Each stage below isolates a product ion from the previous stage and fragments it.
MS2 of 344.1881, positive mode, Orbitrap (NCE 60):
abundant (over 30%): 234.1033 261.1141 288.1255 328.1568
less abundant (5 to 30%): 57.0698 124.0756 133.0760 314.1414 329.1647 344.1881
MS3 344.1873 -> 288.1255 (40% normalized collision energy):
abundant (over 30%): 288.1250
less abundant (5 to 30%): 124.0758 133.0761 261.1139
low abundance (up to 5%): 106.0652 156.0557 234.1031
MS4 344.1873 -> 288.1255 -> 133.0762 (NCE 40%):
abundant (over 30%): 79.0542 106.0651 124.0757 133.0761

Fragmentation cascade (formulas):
C21H22N5+ -(C4H8)-> C17H14N5+
Which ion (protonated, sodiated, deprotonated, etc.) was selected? [M+H]+. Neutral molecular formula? C21H21N5. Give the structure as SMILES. Cc1cccc(-c2[nH]c(C(C)(C)C)nc2-c2ccc3nccnc3c2)n1.
